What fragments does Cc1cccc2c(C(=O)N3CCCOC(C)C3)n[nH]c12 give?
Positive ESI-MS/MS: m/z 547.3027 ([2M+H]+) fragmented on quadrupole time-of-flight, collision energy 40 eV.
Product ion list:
116.1074 4
159.0571 11
173.1103 3
216.1039 2
216.1140 3
274.1539 100
Ion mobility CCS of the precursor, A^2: 223.3
